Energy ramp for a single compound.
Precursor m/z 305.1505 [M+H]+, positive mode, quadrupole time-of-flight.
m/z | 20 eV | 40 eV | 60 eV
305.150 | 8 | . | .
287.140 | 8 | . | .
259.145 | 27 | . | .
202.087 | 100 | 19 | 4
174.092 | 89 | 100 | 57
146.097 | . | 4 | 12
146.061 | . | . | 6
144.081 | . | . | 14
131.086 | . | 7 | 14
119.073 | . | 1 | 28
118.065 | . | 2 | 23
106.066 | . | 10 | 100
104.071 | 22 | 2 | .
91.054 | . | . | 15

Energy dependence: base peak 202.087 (C12H12NO2+) at low CE -> 106.066 (C7H8N+) at high CE.
Question: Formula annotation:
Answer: C16H20N2O4
Question: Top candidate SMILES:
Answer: C(=O)(O)C(C)(C)NC(=O)Cc1ccc(N2CCCC2=O)cc1
